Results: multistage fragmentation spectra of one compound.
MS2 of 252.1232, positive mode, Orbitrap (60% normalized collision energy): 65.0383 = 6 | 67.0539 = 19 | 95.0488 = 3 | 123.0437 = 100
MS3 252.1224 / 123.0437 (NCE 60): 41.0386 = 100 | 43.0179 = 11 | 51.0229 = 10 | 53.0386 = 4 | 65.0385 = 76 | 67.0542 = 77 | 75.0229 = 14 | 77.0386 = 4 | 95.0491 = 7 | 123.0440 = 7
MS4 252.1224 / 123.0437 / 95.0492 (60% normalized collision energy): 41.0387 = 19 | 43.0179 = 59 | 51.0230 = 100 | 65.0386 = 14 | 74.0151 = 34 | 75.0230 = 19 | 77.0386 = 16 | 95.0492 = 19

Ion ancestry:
C13H18NO4+, minus C6H11NO2 gives C7H7O2+, minus CO gives C6H7O+
adduct: [M+H]+
formula: C13H17NO4
smiles: Cc1cc(C)c(C(=O)N2CCC(C)(C(=O)O)C2)o1
